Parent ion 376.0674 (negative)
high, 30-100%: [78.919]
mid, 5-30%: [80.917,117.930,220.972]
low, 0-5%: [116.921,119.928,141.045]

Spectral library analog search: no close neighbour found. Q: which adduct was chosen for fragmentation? [M-H]-. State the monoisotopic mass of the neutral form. 377.0739. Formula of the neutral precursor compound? C17H20BrN3O2. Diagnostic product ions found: 78.919 = bromide. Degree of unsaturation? 9. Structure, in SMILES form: CCN(CC1CCOC1)C(=O)c1[nH]nc(-c2ccccc2)c1Br. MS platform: Bruker timsTOF Pro 2. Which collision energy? 60 eV. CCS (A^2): 183.5.
